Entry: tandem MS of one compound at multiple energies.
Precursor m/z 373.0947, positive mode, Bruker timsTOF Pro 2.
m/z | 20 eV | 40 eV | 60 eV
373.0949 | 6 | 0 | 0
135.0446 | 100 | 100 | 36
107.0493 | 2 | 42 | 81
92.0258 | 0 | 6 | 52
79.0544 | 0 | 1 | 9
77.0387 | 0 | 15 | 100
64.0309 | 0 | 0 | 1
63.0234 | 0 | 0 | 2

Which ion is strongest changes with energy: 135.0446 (C8H7O2+) at the low end, 77.0387 (C6H5+) at the high end.
Identify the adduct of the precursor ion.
[M+H]+
Which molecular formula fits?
C15H15F3N4O2S
Structure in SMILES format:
COc1cccc(C(=O)N2CCN(c3nc(C(F)(F)F)ns3)CC2)c1
